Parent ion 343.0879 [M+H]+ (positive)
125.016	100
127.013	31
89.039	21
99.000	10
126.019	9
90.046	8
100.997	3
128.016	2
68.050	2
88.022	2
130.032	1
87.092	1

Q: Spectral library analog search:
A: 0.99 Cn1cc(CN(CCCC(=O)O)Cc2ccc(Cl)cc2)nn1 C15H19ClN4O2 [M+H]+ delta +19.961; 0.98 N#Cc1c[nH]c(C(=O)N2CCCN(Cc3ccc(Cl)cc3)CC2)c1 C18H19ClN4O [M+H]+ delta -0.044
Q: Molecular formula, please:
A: C15H19ClN2O3S
Q: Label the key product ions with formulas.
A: 125.016 C7H6Cl+; 90.046 C7H6+; 89.039 C7H5+
Q: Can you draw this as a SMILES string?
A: CC(=O)N1CCN(C(=O)CS(=O)Cc2ccccc2Cl)CC1
Q: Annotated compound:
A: 1-(4-acetylpiperazin-1-yl)-2-[(2-chlorophenyl)methanesulfinyl]ethan-1-one
Q: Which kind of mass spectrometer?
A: Bruker timsTOF Pro 2
Q: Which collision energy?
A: 60 eV
Q: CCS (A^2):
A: 170.0
